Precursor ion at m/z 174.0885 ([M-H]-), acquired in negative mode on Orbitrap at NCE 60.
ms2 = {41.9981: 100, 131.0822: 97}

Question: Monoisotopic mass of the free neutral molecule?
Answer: 175.0957
Question: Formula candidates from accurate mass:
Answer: C6H13N3O3 (+0.5 ppm)
Question: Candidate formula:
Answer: C6H13N3O3
Question: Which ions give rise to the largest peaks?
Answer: 131.0822 C5H11N2O2-; 41.9981 CNO-
Question: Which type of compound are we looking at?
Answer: Carboxylic acids and derivatives / Amino acids, peptides, and analogues
Question: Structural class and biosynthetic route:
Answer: Amino acids and Peptides; Small peptides
Question: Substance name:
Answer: L-citrulline
Question: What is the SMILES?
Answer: NC(=O)NCCCC(N)C(=O)O
Question: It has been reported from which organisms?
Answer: Caenorhabditis elegans, Homo sapiens, Escherichia coli and 2 more
